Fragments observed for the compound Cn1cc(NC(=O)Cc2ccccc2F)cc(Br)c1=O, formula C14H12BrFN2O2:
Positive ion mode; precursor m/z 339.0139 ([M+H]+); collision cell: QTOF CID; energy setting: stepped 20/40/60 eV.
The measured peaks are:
> 30 %: 339.014 [C14H13BrFN2O2+]; 202.981 [C6H8BrN2O+] | 5–30 %: 124.063 [C6H8N2O+]; 109.045 [C7H6F+]; 187.958 [C5H5BrN2O+]; 95.061 [C5H7N2+]
